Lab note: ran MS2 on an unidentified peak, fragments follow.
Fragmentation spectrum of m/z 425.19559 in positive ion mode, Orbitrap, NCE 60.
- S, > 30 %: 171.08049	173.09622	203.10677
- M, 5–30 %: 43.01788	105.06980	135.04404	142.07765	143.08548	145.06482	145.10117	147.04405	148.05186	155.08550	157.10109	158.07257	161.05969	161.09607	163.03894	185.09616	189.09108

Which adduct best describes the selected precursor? [M+H]+. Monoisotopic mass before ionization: 424.1886. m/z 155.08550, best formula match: C12H11+. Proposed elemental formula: C25H28O6. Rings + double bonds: 12. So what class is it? Phenylpropanoids and polyketides / Stilbenes. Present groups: ketone; phenol; alcohol; methoxy; benzene ring. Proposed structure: COc1c(CC(=O)c2cc3c(cc2O)OC(C)(C)C(O)C3)ccc2c1C=CC(C)(C)O2. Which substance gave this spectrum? Dihydromunduletone.
